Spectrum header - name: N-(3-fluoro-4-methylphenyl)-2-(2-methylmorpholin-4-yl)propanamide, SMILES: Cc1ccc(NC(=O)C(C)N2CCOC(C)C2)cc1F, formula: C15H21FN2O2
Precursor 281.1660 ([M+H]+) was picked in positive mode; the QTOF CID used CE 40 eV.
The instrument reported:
30-100%: 128.1072 [C7H14NO+]
5-30%: 149.0715, 121.0758 [C7H9N2+], 98.0969 [C6H12N+], 84.0809 [C5H10N+], 78.0340 [C5H4N+]
0-5%: 113.0832 [C6H11NO+], 94.0656 [C6H8N+], 70.0653 [C4H8N+]
